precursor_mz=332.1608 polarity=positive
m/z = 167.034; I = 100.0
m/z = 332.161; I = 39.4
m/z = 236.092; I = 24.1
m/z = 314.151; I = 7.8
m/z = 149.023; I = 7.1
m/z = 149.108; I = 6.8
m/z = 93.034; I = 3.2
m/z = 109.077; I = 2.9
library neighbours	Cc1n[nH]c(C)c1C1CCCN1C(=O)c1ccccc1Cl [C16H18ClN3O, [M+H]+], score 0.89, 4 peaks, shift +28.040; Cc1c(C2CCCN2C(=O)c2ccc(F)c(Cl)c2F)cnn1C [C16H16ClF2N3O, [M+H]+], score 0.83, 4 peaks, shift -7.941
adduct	[M+H]+
candidate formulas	C17H21N3O4 (+1.0 ppm), C11H27Cl2N5O2 (-2.0 ppm), C13H25F3NO3P (+3.3 ppm); 45 CHNOPSFCl formulas within 10 ppm
formula	C17H21N3O4
fragments	314.151 C17H20N3O3+; 236.092 C12H14NO4+; 167.034 C8H7O4+; 149.108 C9H13N2+; 149.023 C8H5O3+; 93.034 C6H5O+
smiles	CCc1oc(C(=O)N2CCCC2c2cnn(C)c2C)cc1C(=O)O
instrument	Bruker timsTOF Pro 2
collision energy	stepped 20/40/60 eV
ccs	187.9
